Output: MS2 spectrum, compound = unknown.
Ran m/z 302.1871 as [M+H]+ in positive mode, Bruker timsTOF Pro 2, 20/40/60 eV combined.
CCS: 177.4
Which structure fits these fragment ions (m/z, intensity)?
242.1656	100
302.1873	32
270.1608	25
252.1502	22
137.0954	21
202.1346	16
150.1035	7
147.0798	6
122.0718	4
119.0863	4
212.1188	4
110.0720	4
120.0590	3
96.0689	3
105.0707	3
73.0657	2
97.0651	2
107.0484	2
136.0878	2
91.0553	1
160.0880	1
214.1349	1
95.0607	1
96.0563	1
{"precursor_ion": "C17H24N3O2+", "fragments": "270.1608 C16H20N3O+; 252.1502 C16H18N3+; 242.1656 C15H20N3+", "neutral_losses": "CH4O (methanol) to 270.1608", "formula": "C17H23N3O2", "smiles": "COC(C)(C)C(=O)Nc1cc(CCc2ccccc2C)n[nH]1"}
